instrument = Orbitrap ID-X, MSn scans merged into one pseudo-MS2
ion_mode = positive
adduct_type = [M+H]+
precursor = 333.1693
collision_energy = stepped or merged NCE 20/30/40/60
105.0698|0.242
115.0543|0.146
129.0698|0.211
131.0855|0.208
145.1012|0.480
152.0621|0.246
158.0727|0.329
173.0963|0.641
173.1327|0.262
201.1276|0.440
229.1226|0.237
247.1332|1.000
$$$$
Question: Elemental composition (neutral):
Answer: C19H24O5
Question: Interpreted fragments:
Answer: 247.1332 C15H19O3+, 229.1226 C15H17O2+, 201.1276 C14H17O+, 173.1327 C13H17+, 173.0963 C12H13O+, 158.0727 C11H10O+, 145.1012 C11H13+, 105.0698 C8H9+
Question: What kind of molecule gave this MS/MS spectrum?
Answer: Prenol lipids / Terpene lactones
Question: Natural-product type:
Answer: Terpenoids > Sesquiterpenoids > Pseudoguaiane sesquiterpenoids
Question: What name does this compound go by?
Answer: Arnicolide D
Question: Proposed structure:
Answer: C=C(C)C(=O)OC1C2C(CC(C)C3C=CC(=O)C31C)OC(=O)C2C
Question: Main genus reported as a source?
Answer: Arnica
